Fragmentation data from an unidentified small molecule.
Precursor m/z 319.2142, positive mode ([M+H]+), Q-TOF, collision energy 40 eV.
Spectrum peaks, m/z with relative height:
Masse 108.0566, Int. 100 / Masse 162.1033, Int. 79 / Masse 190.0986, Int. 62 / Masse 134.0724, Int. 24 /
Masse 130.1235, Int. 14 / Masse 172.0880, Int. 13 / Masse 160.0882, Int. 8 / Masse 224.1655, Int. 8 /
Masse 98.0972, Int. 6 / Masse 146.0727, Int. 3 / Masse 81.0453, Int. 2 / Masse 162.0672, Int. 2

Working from [M+H]+: M = 319.2142 - 1.0073 = 318.2069 Da.
A 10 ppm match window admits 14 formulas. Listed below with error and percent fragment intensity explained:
C14H27FN4O3 +0.6 ppm, 100%
C15H31N2O3P -1.0 ppm, 100%
C16H31ClN2O2 -1.5 ppm, 97%
C17H26N4O2 +4.2 ppm, 100%
Equal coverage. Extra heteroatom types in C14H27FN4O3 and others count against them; C17H26N4O2 stands (+4.2 ppm, RDBE 7).
Can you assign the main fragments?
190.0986 C10H12N3O+, loss of C7H15NO
172.0880 C10H10N3+, loss of C7H17NO2
162.1033 C9H12N3+, loss of C8H15NO2
160.0882 C9H10N3+, loss of C8H17NO2
134.0724 C7H8N3+, loss of C10H19NO2
130.1235 C7H16NO+, loss of C10H11N3O
108.0566 C5H6N3+, loss of C12H21NO2
Portions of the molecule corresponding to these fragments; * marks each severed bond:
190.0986 *C(=O)C1CCN(c2cnccn2)CC1
162.1033 *C1CCN(c2cnccn2)CC1
160.0882 *C1CCN(c2cnccn2)CC1
130.1235 *N1CCCC(COC)C1
Identity: 2-{4-[3-(methoxymethyl)piperidine-1-carbonyl]piperidin-1-yl}pyrazine, C17H26N4O2, structure COCC1CCCN(C(=O)C2CCN(c3cnccn3)CC2)C1.
